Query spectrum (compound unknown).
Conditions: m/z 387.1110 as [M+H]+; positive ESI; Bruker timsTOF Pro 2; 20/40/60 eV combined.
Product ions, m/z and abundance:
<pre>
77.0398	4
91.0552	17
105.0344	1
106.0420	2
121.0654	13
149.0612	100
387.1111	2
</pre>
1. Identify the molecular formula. C16H17F3N4O2S
2. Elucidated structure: COc1cc(C(=O)N2CCN(c3nnc(C(F)(F)F)s3)CC2)ccc1C
